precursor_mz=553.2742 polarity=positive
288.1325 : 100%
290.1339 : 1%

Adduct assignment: [2M+Na]+
What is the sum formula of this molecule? C13H19N3O3
Peak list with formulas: 288.1325 C13H19N3NaO3+
Instrument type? Bruker timsTOF Pro 2
Energy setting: stepped 20/40/60 eV
CCS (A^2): 228.2
